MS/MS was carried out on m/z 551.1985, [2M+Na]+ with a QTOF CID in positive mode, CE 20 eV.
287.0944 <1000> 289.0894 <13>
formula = C12H16N4OS
precursor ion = C24H32N8NaO2S2+
rdbe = 7
